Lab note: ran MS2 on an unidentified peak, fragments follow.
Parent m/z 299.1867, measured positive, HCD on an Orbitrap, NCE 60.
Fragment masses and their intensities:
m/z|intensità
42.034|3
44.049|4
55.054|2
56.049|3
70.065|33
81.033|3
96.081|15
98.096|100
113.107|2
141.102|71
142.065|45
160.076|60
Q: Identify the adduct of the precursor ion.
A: [M+H]+
Q: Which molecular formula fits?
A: C17H22N4O
Q: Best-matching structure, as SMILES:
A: CN1CCCC1CNC(=O)NCc1cccc2cccnc12
